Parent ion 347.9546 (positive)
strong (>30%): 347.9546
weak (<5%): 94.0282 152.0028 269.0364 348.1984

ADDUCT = [M+H]+
NEUTRAL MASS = 346.9476
FORMULA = C12H6BrN5OS
SMILES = Brc1cncc(-c2nn3c(-c4ccco4)nnc3s2)c1
INSTRUMENT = Orbitrap ID-X
COLLISION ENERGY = NCE 20
